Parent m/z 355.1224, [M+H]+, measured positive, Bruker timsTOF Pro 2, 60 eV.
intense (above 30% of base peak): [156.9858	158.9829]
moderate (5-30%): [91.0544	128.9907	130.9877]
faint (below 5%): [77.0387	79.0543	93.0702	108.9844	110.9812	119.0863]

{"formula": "C17H20ClFN2O3", "smiles": "NC(=O)C1CCC(C2CCN(C(=O)c3c(F)cccc3Cl)CC2)O1"}
